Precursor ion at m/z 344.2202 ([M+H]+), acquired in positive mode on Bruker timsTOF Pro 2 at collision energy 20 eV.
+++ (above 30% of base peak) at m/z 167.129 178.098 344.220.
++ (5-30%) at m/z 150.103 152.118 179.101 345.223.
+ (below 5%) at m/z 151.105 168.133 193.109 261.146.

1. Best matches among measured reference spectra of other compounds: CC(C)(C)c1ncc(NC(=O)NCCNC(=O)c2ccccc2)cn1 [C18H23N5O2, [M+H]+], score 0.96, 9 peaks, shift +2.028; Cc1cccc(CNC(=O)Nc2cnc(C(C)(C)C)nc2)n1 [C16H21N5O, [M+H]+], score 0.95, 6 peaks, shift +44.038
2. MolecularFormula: C17H25N7O
3. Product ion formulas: 178.098 C9H12N3O+; 167.129 C8H15N4+; 150.103 C8H12N3+
4. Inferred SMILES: O=C(Nc1cnc(C(C)(C)C)nc1)NC1CCCn2nc(CC)nc21
